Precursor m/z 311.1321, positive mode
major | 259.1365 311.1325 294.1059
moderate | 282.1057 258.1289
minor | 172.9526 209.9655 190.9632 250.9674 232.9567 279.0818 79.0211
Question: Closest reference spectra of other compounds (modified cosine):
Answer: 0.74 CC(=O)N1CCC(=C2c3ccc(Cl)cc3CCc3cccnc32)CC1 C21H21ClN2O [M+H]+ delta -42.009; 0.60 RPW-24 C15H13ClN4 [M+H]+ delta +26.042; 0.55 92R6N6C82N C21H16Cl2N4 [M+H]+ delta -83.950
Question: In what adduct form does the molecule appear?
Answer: [M+H]+
Question: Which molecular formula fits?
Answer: C19H19ClN2
Question: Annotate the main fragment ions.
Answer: 294.1059 C19H17ClN+, 282.1057 C18H17ClN+, 259.1365 C19H17N+, 258.1289 C19H16N+
Question: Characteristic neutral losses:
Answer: H3N (ammonia) to 294.1059
Question: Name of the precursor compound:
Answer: Desloratadine
Question: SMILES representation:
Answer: Clc1ccc2c(c1)CCc1cccnc1C2=C1CCNCC1
Question: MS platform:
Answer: Orbitrap ID-X
Question: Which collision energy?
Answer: 20% (normalized)
